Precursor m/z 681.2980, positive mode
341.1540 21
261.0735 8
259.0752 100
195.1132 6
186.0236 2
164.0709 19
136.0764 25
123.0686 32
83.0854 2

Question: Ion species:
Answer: [2M+H]+
Question: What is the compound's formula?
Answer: C16H24N2O4S
Question: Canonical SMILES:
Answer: c1(=O)cc(CS(=O)(=O)CC(=O)N(C)C2CCCCC2)ccn1C
Question: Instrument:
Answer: Bruker timsTOF Pro 2
Question: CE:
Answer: 60 eV
Question: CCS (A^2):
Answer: 247.4
